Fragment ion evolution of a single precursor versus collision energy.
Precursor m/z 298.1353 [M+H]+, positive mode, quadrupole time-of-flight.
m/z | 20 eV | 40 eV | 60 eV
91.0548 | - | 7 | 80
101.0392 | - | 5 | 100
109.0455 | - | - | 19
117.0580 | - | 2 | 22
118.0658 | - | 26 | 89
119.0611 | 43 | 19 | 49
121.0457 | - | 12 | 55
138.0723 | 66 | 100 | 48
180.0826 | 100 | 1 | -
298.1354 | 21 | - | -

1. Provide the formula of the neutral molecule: C17H16FN3O
2. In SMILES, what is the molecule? CC(=O)NC(Cn1cnc2ccccc21)c1ccc(F)cc1
